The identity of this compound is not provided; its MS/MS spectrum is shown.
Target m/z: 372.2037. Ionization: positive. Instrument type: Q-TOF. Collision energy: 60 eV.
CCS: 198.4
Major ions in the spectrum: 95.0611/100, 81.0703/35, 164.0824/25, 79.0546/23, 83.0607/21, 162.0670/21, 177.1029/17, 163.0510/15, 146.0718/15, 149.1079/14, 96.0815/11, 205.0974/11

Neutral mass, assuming [M+H]+: 372.2037 - 1.0073 = 371.1964 Da.
Tolerance 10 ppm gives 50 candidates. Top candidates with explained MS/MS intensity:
C16H26FN5O4 -1.2 ppm, 100%
C19H25N5O3 +1.8 ppm, 100%
C17H30N3O4P -2.6 ppm, 100%
C14H26ClN9O +4.1 ppm, 100%
C13H26N9O2P +4.6 ppm, 100%
Candidate C19H25N5O3 preferred (+1.8 ppm, RDBE 10); candidates such as C16H26FN5O4 achieve the same coverage only with more heteroatom kinds.
Taking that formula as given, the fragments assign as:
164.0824 C8H10N3O+, loss of C11H16N2O2
95.0611 C5H7N2+, loss of C14H19N3O3
83.0607 C4H7N2+, loss of C15H19N3O3
81.0703 C6H9+, loss of C13H17N5O3
79.0546 C6H7+, loss of C13H19N5O3
Fragment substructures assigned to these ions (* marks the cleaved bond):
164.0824 *c1cc(Cn2cc(C)cn2)on1
95.0611 *Cn1cc(C)cn1
83.0607 *n1cc(C)cn1
81.0703 *C1(*)CCCCC1
Verdict: C=CCNC(=O)C1(NC(=O)c2cc(Cn3cc(C)cn3)on2)CCCCC1 (formula C19H25N5O3).
